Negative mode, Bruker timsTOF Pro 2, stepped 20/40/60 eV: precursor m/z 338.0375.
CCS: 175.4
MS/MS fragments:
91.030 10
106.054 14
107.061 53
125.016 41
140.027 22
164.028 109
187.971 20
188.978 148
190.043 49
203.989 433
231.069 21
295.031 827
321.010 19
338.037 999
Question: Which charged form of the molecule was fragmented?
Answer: [M-H]-
Question: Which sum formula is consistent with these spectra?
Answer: C14H14ClN3O3S
Question: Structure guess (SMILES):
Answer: Cc1ccc(S(=O)(=O)Nc2cccc(NC(N)=O)c2)cc1Cl
